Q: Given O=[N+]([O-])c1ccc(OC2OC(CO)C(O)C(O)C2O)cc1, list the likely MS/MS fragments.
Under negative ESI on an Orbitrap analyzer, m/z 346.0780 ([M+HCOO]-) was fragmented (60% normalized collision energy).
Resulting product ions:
44.998 : 0.359 = CHO2- / 108.021 : 0.211 = C6H4O2- / 138.019 : 1.000 = C6H4NO3-
